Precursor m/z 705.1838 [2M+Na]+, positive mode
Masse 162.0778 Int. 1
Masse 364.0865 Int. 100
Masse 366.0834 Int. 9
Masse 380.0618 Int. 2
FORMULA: C15H20ClN3O2S
INSTRUMENT: Bruker timsTOF Pro 2
COLLISION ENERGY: 40 eV
CCS: 251.7
